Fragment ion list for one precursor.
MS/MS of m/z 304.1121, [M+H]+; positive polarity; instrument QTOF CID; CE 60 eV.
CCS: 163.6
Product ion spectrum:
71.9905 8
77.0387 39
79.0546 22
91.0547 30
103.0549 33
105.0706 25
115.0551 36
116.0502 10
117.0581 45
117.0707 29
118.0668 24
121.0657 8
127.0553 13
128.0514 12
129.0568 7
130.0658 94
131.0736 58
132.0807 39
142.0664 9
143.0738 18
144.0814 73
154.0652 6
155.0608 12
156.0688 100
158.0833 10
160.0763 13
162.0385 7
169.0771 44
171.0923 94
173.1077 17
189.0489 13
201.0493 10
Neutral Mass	303.1041
Fragments	173.1077 C11H13N2+, 171.0923 C11H11N2+, 169.0771 C11H9N2+, 156.0688 C10H8N2+, 105.0706 C8H9+, 103.0549 C8H7+, 91.0547 C7H7+, 77.0387 C6H5+
Formula	C15H17N3O2S
Rdbe	9
Smiles	Cc1cccc(-n2ccnc2S(=O)(=O)CCCC#N)c1C
